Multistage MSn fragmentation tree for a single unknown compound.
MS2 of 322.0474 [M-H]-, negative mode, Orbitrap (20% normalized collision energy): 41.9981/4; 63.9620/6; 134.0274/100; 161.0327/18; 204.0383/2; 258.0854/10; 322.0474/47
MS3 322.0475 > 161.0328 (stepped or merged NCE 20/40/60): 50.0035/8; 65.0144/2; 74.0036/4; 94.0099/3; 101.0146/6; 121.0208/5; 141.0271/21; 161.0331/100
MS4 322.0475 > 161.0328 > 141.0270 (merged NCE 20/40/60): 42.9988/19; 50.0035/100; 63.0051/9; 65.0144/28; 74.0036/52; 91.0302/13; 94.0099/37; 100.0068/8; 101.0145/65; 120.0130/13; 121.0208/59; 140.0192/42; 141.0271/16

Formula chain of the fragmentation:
C11H11F3N3O3S- -(C5H7NO3S)-> C6H4F3N2- -(FH)-> C6H3F2N2-
Question: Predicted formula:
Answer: C11H12F3N3O3S
Question: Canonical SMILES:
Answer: O=C(Nc1ccc(C(F)(F)F)nc1)N1CCS(=O)(=O)CC1
